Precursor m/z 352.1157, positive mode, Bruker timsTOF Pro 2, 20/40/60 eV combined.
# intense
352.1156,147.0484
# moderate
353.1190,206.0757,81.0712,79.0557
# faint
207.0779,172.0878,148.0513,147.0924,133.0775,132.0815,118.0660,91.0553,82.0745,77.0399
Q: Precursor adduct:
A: [M+H]+
Q: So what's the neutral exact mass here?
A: 351.1075
Q: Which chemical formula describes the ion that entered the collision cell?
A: C16H22N3O2S2+
Q: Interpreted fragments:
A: 206.0757 C10H12N3S+; 147.0484 C6H11O2S+; 81.0712 C6H9+
Q: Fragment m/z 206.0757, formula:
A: C10H12N3S+
Q: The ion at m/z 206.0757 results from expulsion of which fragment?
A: C6H10O2S
Q: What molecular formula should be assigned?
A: C16H21N3O2S2
Q: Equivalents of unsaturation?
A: 8
Q: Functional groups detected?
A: thioether, benzene ring
Q: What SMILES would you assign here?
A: Cc1ccc(-c2nnc(SCC3CCS(=O)(=O)CC3)n2C)cc1
